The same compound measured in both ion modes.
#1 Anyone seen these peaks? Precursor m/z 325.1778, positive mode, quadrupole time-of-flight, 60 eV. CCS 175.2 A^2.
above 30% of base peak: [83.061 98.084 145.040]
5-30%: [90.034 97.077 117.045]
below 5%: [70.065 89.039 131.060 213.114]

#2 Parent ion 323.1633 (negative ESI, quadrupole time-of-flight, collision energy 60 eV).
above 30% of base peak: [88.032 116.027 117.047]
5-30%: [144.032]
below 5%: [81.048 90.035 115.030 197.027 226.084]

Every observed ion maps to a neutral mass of 324.1705 from 325.1778 as [M+H]+, 324.1706 from 323.1633 as [M-H]-.
formula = C17H20N6O
fragments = from the [M-H]- precursor, 117.047 C7H5N2-; 115.030 C7H3N2-
smiles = CN1CCN(C(=O)c2n[nH]c3ccccc23)CC1c1nccn1C
